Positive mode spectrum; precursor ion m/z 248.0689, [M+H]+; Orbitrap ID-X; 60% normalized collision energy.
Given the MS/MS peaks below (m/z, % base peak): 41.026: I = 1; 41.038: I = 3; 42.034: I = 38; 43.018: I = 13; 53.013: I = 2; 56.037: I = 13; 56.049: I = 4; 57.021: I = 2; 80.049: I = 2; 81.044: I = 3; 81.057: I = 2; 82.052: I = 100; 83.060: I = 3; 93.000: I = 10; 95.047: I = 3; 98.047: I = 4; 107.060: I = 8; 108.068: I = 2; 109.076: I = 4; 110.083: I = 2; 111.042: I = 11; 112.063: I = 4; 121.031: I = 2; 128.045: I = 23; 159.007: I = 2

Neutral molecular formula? C8H13N3O4S
Putative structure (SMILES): CCS(=O)(=O)CCn1c([N+](=O)[O-])cnc1C
Known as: tinidazole
